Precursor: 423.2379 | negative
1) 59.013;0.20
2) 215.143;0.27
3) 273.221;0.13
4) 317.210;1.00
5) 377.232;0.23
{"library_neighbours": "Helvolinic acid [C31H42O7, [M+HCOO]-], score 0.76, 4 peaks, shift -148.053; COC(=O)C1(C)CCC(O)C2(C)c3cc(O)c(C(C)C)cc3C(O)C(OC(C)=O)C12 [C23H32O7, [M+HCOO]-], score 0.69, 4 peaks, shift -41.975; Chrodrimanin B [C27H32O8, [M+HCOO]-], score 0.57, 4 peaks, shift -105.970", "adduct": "[M+HCOO]-", "formula": "C22H34O5", "precursor_ion": "C23H35O7-", "fragments": "377.232 C22H33O5-; 317.210 C20H29O3-; 273.221 C19H29O-; 215.143 C15H19O-; 59.013 C2H3O2-", "class": "Diterpenoids", "groups": "carboxylic acid; ester; ketone", "smiles": "CC(=O)OC1C(=O)C(C)=C(CCC(C)CC(=O)O)C2(C)CCCC(C)(C)C12", "instrument": "Orbitrap ID-X, MSn scans merged into one pseudo-MS2", "collision_energy": "stepped or merged NCE 20/30/40/60"}
